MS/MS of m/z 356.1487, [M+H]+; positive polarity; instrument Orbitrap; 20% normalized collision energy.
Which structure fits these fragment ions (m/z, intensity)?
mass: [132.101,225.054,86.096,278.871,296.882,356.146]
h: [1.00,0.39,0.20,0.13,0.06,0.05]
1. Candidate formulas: C20H21NO5 (-1.5 ppm), C10H23Cl2N9O (+3.3 ppm), C9H23ClN9O2P (+3.8 ppm); 32 CHNOPSFCl formulas within 5 ppm
2. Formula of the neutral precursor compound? C20H21NO5
3. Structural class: Amino acids, peptides, and analogues
4. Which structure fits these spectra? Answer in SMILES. CC(C)CC(NCc1c(O)ccc2c1oc(=O)c1ccccc12)C(=O)O
5. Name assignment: N-[(3-HYDROXY-6-OXO-6H-BENZO[C]CHROMEN-4-YL)METHYL]-L-LEUCINE
